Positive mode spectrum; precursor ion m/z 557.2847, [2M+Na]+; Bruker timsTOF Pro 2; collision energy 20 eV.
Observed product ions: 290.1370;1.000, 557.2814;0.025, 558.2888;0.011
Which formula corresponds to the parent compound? C14H21NO4
Which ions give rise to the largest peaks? 290.1370 C14H21NNaO4+
